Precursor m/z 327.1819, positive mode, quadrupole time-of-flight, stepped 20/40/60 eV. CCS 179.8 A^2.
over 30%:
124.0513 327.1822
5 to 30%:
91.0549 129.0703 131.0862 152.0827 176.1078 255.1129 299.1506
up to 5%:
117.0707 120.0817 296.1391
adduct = [M+H]+
neutral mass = 326.1743
neutral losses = C2H4 (ethylene) to 299.1506
formula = C18H22N4O2
rdbe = 10
groups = lactam; aniline nitrogen; benzene ring; pyrimidine
smiles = CCOc1cc(NCC2CC(=O)N(C)C2c2ccccc2)ncn1
